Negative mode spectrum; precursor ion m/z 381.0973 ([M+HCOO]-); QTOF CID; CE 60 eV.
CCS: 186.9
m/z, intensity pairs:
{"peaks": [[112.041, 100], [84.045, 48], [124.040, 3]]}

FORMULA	C15H17ClN4O3
RDBE	9
GROUPS	amide; lactam; pyridine; aryl chloride
SMILES	n1cc(Cl)cc(C(=O)N2CC(N3CC(C(=O)NC)CC3=O)C2)c1
